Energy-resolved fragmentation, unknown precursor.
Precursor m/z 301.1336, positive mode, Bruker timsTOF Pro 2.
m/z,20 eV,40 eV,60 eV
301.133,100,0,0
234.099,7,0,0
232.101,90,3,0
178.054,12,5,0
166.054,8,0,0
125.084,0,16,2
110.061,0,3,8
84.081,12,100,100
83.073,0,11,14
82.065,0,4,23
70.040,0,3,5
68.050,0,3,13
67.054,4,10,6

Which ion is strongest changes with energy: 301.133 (C12H21N4O3S+) at the low end, 84.081 (C5H10N+) at the high end.
1. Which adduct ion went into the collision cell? [M+H]+
2. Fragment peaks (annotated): 232.101 C10H18NO3S+, 178.054 C6H12NO3S+, 84.081 C5H10N+, 83.073 C5H9N+, 82.065 C5H8N+, 68.050 C4H6N+
3. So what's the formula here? C12H20N4O3S
4. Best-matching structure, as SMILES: CCCS(=O)(=O)CC(=O)N1CCCC(n2cncn2)C1
